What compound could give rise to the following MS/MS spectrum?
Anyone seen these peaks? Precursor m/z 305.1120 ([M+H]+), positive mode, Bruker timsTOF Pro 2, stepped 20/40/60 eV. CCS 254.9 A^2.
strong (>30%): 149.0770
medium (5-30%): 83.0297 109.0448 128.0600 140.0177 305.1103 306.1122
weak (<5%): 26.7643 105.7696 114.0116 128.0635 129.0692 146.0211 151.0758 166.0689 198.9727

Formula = C16H17FN2OS
Smiles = c1(CC(=O)NC(c2ccc(F)cc2)C2CC2)csc(C)n1
